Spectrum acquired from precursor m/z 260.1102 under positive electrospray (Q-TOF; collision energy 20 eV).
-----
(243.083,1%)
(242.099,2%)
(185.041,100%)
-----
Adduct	[M+H]+
Candidate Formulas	C9H16F3NO4 (-0.8 ppm), C12H15F2NO3 (+3.6 ppm), C10H17F4NS (+4.4 ppm), C10H12F3N5 (-6.0 ppm); 14 CHNOPSFCl formulas within 10 ppm
Formula	C12H15F2NO3
Fragments	185.041 C9H7F2O2+
Smiles	CC(O)CNC(=O)c1ccc(OCC(F)F)cc1
